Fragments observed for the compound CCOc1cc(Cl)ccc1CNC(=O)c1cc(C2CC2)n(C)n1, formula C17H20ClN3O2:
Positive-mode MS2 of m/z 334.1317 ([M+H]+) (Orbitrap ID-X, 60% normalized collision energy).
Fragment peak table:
79.054; 10 / 89.038; 10 C7H5+ / 95.049; 20 / 105.070; 41 C8H9+ / 113.015; 12 C6H6Cl+ / 125.015; 100 C7H6Cl+ / 133.065; 10 C9H9O+ / 134.072; 17 / 141.010; 80 C7H6ClO+ / 141.046; 14 C8H10Cl+ / 167.082; 19 / 169.042; 14 C9H10ClO+
